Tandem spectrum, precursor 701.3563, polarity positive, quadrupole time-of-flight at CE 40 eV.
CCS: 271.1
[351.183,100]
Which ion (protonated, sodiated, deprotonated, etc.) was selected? [2M+H]+
Write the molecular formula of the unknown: C20H22N4O2
Main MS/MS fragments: 351.183 C20H23N4O2+
